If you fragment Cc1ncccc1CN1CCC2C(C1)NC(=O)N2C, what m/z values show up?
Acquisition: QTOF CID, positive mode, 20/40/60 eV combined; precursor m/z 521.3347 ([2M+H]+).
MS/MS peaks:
93.058	2	C6H7N+
106.066	37	C7H8N+
108.081	55	C7H10N+
156.115	4	C7H14N3O+
261.171	100	C14H21N4O+
